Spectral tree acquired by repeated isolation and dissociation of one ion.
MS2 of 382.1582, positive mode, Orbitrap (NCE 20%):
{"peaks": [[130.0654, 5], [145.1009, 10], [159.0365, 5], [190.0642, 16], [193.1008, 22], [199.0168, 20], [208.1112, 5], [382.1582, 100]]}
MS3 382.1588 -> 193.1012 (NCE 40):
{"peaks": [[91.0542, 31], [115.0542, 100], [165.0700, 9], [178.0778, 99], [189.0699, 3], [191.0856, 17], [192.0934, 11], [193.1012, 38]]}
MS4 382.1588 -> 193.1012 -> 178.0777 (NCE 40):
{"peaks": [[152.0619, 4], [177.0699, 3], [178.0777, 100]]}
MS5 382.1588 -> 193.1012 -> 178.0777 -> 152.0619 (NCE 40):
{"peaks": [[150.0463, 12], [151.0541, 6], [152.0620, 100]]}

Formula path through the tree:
C21H24N3O2S+ -(C6H11N3O2S)-> C15H13+ -(CH3)-> C14H10+ -(C2H2)-> C12H8+
Adduct	[M+H]+
Formula	C21H23N3O2S
Smiles	CC(C)n1cnc(S(=O)(=O)N2Cc3ccccc3C(c3ccccc3)C2)c1
